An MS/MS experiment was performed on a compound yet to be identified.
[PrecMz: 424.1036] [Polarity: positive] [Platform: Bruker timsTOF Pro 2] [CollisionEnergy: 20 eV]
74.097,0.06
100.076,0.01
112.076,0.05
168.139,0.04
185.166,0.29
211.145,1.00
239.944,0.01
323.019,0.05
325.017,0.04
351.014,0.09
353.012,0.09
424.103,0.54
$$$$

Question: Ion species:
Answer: [M+H]+
Question: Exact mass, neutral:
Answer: 423.0958
Question: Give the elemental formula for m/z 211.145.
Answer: C11H19N2O2+
Question: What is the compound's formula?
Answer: C19H23BrFN3O2
Question: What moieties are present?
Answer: amide, benzene ring, indole, piperidine, aryl fluoride, aryl bromide
Question: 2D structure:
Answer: CC(C)N(C)C(=O)C1CCN(C(=O)c2cc3c(F)cc(Br)cc3[nH]2)CC1
